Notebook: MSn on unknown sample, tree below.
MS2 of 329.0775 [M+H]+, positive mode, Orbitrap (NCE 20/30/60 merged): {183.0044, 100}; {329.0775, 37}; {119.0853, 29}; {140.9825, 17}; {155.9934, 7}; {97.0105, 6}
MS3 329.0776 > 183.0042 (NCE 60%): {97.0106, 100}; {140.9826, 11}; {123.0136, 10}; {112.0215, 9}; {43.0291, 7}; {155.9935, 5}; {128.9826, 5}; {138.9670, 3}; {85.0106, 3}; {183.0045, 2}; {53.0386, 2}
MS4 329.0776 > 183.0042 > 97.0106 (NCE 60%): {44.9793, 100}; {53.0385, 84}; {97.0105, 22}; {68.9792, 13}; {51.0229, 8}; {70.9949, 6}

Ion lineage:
C17H17N2OS2+ -(C10H10O)-> C7H7N2S2+
Question: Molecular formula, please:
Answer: C17H16N2OS2
Question: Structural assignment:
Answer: Cc1ccc(CC(=O)Nc2nc(-c3cccs3)cs2)c(C)c1
